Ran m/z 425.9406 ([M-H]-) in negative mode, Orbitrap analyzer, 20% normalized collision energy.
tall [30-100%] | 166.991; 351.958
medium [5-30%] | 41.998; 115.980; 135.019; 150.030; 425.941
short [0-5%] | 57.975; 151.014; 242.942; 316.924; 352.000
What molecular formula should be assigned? C14H10IN3O3S. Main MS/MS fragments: 166.991 C6H3N2O2S-, 135.019 C6H3N2O2-, 41.998 CNO-. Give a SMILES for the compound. O=C(CSc1nnc(-c2ccco2)o1)Nc1ccc(I)cc1.
